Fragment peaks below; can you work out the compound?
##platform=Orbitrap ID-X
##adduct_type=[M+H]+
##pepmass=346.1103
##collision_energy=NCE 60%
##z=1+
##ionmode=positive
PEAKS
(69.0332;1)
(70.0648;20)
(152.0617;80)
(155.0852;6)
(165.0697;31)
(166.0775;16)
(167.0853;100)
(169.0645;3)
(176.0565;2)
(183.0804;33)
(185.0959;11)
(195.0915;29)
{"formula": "C18H19NO4S", "smiles": "Cc1ccc(-c2ccc(S(=O)(=O)N3CCCC3C(=O)O)cc2)cc1"}
